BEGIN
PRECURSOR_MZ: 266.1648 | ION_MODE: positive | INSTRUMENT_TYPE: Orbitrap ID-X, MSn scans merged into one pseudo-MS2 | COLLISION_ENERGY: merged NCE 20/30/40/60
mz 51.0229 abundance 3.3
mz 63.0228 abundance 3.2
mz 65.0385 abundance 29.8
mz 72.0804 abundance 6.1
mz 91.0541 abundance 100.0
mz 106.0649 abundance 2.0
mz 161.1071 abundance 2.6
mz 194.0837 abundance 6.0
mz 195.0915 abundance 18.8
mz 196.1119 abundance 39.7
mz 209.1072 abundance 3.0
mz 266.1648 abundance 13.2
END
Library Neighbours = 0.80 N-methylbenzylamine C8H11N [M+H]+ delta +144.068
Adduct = [M+H]+
Formula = C17H19N3
Precursor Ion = C17H20N3+
Class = Benzene and substituted derivatives / Phenylmethylamines
Name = antazoline
Smiles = c1ccc(CN(CC2=NCCN2)c2ccccc2)cc1
